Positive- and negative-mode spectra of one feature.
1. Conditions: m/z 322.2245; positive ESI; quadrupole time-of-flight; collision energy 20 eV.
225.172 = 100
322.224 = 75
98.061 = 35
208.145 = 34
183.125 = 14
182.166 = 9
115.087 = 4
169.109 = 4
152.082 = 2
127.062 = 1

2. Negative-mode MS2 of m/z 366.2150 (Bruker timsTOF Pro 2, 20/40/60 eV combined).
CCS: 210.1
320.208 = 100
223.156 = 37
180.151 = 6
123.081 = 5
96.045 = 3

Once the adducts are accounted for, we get 321.2172 from 322.2245 as [M+H]+; 321.2168 from 366.2150 as [M+HCOO]-.
Formula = C16H27N5O2
Fragments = from the [M+H]+ precursor, 225.172 C11H21N4O+; 208.145 C11H18N3O+; 183.125 C8H15N4O+; 182.166 C10H20N3+; 98.061 C5H8NO+
Smiles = CC(C)Cn1ncc(NC(=O)NC2CC(=O)N(C)C2)c1C(C)C
Name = 1-[(3S)-1-methyl-5-oxopyrrolidin-3-yl]-3-[1-(2-methylpropyl)-5-(propan-2-yl)-1H-pyrazol-4-yl]urea
